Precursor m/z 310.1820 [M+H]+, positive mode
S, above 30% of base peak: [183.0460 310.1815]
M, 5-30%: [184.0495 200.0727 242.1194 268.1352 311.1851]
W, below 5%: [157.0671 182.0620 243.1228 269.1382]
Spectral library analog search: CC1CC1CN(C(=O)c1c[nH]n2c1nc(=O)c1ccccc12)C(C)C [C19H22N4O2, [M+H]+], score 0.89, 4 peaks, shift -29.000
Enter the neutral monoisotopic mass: 309.1740
Formulas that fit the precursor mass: C17H24FNO3 (+2.3 ppm), C15H26F3NS (+3.0 ppm), C12H25ClFN5O (+5.0 ppm), C10H21F2N7O2 (+7.3 ppm); 19 CHNOPSFCl formulas within 10 ppm
Formula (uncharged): C17H24FNO3
Which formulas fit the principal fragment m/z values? 268.1352 C14H19FNO3+; 242.1194 C12H17FNO3+; 183.0460 C9H8FO3+
Q: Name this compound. 2-fluoro-4,5-dimethoxy-N-[(2-methylcyclopropyl)methyl]-N-(propan-2-yl)benzamide
Deduced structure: COc1cc(F)c(C(=O)N(CC2CC2C)C(C)C)cc1OC
MS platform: Bruker timsTOF Pro 2
Collision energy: 20 eV
Collision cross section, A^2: 173.3
